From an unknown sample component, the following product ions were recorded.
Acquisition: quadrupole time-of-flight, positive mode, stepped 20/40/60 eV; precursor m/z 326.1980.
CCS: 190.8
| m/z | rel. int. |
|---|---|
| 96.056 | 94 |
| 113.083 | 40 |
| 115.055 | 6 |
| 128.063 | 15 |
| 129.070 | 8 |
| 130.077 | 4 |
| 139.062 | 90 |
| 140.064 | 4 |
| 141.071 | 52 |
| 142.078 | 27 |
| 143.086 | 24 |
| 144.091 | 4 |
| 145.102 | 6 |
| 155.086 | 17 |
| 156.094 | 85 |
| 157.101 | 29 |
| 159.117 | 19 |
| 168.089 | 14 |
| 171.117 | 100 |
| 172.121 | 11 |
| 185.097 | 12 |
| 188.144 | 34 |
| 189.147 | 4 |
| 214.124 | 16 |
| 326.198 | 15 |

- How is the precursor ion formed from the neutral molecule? [M+H]+
- Provide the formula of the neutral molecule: C18H23N5O
- Annotated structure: Cc1cc(C)cc(C2=CCN(C(=O)NCc3ncn(C)n3)CC2)c1
- Name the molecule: 4-(3,5-dimethylphenyl)-N-[(1-methyl-1H-1,2,4-triazol-3-yl)methyl]-1,2,3,6-tetrahydropyridine-1-carboxamide
